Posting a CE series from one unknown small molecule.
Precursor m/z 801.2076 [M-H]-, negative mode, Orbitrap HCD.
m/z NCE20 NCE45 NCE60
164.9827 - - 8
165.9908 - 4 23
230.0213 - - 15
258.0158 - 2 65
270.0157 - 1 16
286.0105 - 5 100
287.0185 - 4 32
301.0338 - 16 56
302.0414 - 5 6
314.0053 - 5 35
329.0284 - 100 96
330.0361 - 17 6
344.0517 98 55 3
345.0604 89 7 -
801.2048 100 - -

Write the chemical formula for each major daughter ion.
345.0604 C17H13O8-, 344.0517 C17H12O8-, 330.0361 C16H10O8-, 329.0284 C16H9O8-, 301.0338 C15H9O7-
Identify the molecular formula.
C34H42O22
Assign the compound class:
Flavonoids / Flavonoid glycosides
Anyone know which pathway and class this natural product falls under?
Shikimates and Phenylpropanoids; Flavonoids; Flavonols
Annotation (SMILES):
C1(OC2OCC(O)(CO)C2O)C(Oc2c(-c3ccc(O)c(OC)c3)oc3cc(O)c(OC)c(O)c3c2=O)OC(COC2OC(CO)C(O)C(O)C2O)C(O)C1O
Record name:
3-O-[b-D-Apiofuranosyl-(1-2)-[b-D-glucopyranosyl-(
Isolated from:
Spinacia oleracea
